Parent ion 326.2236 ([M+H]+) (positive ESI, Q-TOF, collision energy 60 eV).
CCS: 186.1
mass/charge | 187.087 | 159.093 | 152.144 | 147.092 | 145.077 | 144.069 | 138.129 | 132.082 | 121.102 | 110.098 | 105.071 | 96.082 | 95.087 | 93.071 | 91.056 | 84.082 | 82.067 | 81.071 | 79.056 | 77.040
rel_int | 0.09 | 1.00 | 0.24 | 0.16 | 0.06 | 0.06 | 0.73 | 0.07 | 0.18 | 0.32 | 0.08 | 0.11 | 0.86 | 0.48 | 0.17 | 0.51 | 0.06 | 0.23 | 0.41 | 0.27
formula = C20H27N3O
smiles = Cc1cc2ncn(CC(=O)N3CCCC4CCCCC43)c2cc1C
